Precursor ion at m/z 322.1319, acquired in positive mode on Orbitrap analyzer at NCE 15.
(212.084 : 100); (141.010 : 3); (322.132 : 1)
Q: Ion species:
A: [M+H]+
Q: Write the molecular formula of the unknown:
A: C16H20ClN3O2
Q: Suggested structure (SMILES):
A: CC(C)C(NCc1cccc(O)c1Cl)c1nc(C2CC2)no1
